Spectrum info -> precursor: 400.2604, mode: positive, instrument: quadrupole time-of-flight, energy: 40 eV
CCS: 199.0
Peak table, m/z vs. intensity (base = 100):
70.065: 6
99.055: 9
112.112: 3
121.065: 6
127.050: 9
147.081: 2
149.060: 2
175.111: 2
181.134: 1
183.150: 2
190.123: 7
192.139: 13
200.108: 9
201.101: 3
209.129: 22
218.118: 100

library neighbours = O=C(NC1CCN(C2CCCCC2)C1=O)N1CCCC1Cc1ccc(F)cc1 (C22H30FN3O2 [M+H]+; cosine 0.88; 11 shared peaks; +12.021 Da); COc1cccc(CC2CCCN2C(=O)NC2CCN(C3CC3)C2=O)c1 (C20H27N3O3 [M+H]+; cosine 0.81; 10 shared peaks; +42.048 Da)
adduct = [M+H]+
neutral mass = 399.2522
formula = C23H33N3O3
precursor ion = C23H34N3O3+
diagnostic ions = 70.065 = pyrrolinium (proline/pyrrolidine immonium)
smiles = COc1cccc(CC2CCCN2C(=O)NC2CCN(C3CCCCC3)C2=O)c1
